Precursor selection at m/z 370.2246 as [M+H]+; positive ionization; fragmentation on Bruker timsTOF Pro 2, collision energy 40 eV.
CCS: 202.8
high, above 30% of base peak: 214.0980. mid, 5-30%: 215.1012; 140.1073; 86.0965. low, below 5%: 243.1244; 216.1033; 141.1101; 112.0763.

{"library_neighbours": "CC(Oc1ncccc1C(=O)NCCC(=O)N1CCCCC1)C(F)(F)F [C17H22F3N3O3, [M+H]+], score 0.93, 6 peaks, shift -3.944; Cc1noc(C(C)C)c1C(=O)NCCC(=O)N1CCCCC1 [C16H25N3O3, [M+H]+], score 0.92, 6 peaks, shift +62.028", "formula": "C20H27N5O2", "rdbe": "10", "groups": "amide, benzene ring, piperidine", "smiles": "Cc1ccc(-n2nc(C)c(C(=O)NCCC(=O)N3CCCCC3)n2)c(C)c1"}
